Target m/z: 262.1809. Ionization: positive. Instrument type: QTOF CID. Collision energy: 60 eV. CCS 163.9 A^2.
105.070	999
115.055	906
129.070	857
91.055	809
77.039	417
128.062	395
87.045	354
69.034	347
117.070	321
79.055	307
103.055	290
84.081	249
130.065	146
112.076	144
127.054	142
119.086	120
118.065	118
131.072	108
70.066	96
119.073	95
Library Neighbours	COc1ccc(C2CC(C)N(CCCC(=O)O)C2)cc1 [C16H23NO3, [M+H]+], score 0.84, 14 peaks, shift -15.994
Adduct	[M+H]+
Formula	C16H23NO2
Groups	carboxylic acid; tertiary amine; benzene ring; pyrrolidine
Smiles	Cc1ccccc1C1CC(C)N(CCCC(=O)O)C1
Name	4-[2-methyl-4-(2-methylphenyl)pyrrolidin-1-yl]butanoic acid
